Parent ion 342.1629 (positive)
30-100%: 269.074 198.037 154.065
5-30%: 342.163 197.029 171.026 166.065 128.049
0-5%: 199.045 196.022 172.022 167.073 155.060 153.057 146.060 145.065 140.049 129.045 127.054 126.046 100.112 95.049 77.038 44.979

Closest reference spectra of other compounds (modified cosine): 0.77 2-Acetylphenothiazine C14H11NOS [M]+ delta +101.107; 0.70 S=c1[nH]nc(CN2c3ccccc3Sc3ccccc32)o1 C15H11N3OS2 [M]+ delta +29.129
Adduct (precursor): [M+H]+
Assigned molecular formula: C19H23N3OS
Key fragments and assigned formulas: 269.074 C15H13N2OS+, 198.037 C12H8NS+, 197.029 C12H7NS+, 166.065 C12H8N+, 146.060 C9H8NO+
Key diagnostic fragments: 77.038 = phenyl
Inferred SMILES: CCN(CC)CCNC(=O)N1c2ccccc2Sc2ccccc21
Chemical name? N-[2-(diethylamino)ethyl]-10H-phenothiazine-10-carboxamide
Instrument: Orbitrap ID-X, MSn scans merged into one pseudo-MS2
Collision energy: merged NCE 20/30/40/60
